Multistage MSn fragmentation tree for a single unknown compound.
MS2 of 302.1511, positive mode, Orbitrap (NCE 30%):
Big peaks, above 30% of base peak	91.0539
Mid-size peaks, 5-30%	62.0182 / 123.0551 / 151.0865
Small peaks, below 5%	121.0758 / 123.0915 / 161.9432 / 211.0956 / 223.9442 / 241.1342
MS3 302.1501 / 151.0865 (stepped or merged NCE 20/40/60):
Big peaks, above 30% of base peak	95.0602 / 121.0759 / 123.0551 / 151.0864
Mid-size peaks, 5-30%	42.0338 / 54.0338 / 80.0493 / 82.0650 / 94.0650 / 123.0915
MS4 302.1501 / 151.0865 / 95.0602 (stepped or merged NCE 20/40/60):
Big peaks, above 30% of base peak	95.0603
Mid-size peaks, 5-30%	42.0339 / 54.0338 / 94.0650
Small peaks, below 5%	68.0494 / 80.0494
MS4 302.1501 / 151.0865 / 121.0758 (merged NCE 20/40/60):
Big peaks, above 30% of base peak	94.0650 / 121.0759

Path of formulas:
C16H20N3O3+, minus C8H9NO2 gives C8H11N2O+, minus C3H4O gives C5H7N2+
C16H20N3O3+, minus C8H9NO2 gives C8H11N2O+, minus CH2O gives C7H9N2+
Adduct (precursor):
[M+H]+
Formula:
C16H19N3O3
Structural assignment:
Cn1cc(C2CCOC2C(=O)NOCc2ccccc2)cn1
